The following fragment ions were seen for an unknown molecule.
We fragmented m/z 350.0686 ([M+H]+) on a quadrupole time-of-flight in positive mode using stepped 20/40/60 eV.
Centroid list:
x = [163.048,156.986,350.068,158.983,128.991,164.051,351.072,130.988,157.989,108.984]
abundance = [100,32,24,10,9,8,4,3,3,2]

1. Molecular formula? C14H12ClF4N3O
2. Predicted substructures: amide, benzene ring, imidazole, trifluoromethyl, aryl fluoride, aryl chloride
3. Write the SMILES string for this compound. CN(Cc1nccn1CC(F)(F)F)C(=O)c1ccc(Cl)cc1F
